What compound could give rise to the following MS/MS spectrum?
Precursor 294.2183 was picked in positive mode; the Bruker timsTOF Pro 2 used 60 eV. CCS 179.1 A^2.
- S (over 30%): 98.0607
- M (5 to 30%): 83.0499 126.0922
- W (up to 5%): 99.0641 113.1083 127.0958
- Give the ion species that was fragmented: [M+H]+
- Determine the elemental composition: C16H27N3O2
- Compound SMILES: CC1CC1C(=O)N1CCN(CCNC(=O)C2CCC2)CC1
- Which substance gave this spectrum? N-{2-[4-(2-methylcyclopropanecarbonyl)piperazin-1-yl]ethyl}cyclobutanecarboxamide
